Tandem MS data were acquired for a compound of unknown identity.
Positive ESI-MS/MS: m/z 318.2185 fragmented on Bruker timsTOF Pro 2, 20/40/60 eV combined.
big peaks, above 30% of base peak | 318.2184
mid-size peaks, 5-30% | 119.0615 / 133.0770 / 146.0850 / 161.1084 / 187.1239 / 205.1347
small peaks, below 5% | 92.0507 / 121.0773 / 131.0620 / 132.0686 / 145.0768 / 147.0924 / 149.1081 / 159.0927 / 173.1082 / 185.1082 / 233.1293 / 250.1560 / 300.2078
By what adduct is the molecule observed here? [M+H]+. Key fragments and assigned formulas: 205.1347 C12H17N2O+; 187.1239 C12H15N2+; 133.0770 C8H9N2+. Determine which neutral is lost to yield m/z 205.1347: C6H11NO. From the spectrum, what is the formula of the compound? C18H27N3O2. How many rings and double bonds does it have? 7. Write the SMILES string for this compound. CC(NC(=O)CNc1ccccc1N1CCC(O)CC1)C1CC1.
